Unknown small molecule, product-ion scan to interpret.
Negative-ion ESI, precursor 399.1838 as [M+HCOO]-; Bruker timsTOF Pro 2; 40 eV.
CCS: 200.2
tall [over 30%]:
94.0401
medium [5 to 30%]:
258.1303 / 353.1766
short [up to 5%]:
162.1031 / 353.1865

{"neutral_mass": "354.1856", "precursor_ion": "C21H24FN4O3-", "fragments": "353.1766 C20H22FN4O-, 258.1303 C16H17FNO-, 94.0401 C4H4N3-", "neutral_losses": "CH2O2 (formic acid from the adduct) to 353.1766", "formula": "C20H23FN4O", "rdbe": "11", "groups": "amide, benzene ring, piperidine, aryl fluoride", "smiles": "C1(C(=O)NCC2(c3ccc(F)cc3)CC2)CCN(c2cnccn2)CC1", "name": "N-{[1-(4-fluorophenyl)cyclopropyl]methyl}-1-(pyrazin-2-yl)piperidine-4-carboxamide"}
